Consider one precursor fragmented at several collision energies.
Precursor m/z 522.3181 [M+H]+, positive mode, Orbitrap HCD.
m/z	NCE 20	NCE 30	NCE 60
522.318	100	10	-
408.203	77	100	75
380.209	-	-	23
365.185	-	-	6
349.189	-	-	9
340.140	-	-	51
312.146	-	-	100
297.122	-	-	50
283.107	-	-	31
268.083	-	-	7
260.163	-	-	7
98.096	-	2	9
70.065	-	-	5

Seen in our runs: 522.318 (C28H40N7O3+) tops the low-energy scan, 312.146 (C16H18N5O2+) tops the high-energy scan.
- Which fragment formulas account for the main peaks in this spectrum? 408.203 C22H26N5O3+; 380.209 C21H26N5O2+; 340.140 C17H18N5O3+; 312.146 C16H18N5O2+
- MolecularFormula: C28H39N7O3
- Structure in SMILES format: CCC1C(=O)N(C)c2cnc(Nc3ccc(C(=O)NC4CCN(C)CC4)cc3OC)nc2N1C1CCCC1
